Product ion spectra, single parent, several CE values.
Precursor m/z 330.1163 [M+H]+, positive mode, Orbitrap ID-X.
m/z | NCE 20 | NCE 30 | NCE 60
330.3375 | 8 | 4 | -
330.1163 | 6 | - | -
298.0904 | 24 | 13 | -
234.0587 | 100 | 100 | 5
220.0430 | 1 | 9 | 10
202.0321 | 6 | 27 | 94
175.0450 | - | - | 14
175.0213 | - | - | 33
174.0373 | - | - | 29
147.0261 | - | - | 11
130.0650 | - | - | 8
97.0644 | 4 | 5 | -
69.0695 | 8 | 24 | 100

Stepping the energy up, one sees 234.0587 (C12H12NO2S+) lose its lead to 69.0695 (C5H9+).
Q: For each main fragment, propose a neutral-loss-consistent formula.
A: 298.0904 C17H16NO2S+, 234.0587 C12H12NO2S+, 220.0430 C11H10NO2S+, 202.0321 C11H8NOS+, 175.0450 C10H9NS+, 175.0213 C10H7OS+, 174.0373 C10H8NS+, 69.0695 C5H9+
Q: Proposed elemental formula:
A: C18H19NO3S
Q: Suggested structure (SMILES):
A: C1CCC(C(=O)Nc2sc(-c3ccccc3)cc2C(=O)OC)C1
